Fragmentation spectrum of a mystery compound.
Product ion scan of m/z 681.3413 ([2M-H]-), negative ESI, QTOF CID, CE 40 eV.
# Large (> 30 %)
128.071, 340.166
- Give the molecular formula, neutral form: C19H23N3O3
- Give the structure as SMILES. Cc1nn(-c2ccccc2)c(C)c1CC(=O)N1CCC(C(=O)O)CC1
